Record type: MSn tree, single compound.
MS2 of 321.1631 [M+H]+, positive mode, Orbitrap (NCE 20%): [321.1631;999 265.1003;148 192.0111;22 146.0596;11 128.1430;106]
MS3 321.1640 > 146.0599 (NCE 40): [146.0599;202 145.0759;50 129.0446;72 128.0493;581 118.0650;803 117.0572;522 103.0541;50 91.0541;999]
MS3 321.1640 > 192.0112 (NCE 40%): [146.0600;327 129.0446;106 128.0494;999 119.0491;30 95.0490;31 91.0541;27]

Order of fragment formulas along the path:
C17H25N2O2S+ -(C8H19N)-> C9H6NO2S+
formula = C17H24N2O2S
smiles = CCCCN(CCCC)S(=O)(=O)c1cccc2cccnc12
